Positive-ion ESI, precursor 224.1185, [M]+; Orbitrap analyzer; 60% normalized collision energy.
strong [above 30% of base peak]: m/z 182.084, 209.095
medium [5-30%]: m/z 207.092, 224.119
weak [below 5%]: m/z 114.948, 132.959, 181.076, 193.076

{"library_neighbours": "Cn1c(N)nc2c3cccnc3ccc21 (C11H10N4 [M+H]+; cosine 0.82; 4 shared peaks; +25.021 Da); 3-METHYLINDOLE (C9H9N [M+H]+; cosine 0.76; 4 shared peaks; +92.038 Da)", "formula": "C14H14N3+", "precursor_ion": "C14H14N3+", "class": "Benzoquinolines", "groups": "aniline nitrogen, benzene ring, pyridine", "smiles": "c1cc(N)cc2c1cc1ccc(N)cc1[n+]2C", "name": "3,6-Diamino-10-methylacridinium"}
